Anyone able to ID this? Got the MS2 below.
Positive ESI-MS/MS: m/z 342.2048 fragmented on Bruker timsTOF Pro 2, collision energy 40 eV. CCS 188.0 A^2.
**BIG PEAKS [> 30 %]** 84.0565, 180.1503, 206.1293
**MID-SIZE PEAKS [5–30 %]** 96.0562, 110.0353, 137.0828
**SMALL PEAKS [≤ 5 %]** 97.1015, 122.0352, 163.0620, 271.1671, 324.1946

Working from [M+H]+: M = 342.2048 - 1.0073 = 341.1975 Da.
Accurate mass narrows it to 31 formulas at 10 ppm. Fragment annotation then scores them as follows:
C14H24FN7O2 -0.1 ppm, 100%
C17H23N7O +3.3 ppm, 100%
C21H27NO3 -4.6 ppm, 100%
C16H27N3O5 +7.2 ppm, 100%
Equally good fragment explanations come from C17H23N7O and C21H27NO3. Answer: C17H23N7O, with +3.3 ppm error and RDBE 10.
Diagnostic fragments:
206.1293 C11H16N3O+, loss of C6H8N4
180.1503 C10H18N3+, loss of C7H6N4O
137.0828 C6H9N4+, loss of C11H15N3O
110.0353 C4H4N3O+, loss of C13H20N4
84.0565 C3H6N3+, loss of C14H18N4O
Fragmentation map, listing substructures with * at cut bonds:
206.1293 *C(=O)Nc1cc(CC2CCCCC2)n[nH]1
180.1503 *Nc1cc(CC2CCCCC2)n[nH]1
137.0828 *Nc1ccn(CCC#N)n1
Compound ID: 3-[1-(2-cyanoethyl)-1H-pyrazol-3-yl]-1-[3-(cyclohexylmethyl)-1H-pyrazol-5-yl]urea; molecular formula C17H23N7O; SMILES N#CCCn1ccc(NC(=O)Nc2cc(CC3CCCCC3)n[nH]2)n1
